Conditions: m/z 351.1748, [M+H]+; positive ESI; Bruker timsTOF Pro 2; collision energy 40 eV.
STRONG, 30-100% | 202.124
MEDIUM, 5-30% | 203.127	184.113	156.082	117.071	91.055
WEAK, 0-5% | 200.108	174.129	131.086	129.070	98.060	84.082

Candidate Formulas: C18H26N2O3S (+3.2 ppm), C16H28F2N2S2 (+3.8 ppm), C11H26F3N4O3P (-5.5 ppm), C11H20F6N6 (+6.2 ppm), C13H26F4N2O2S (+6.9 ppm); 50 CHNOPSFCl formulas within 10 ppm
Formula: C18H26N2O3S
Smiles: O=S1(=O)CCCC(NC(=O)N2CCCCC2Cc2ccccc2)C1
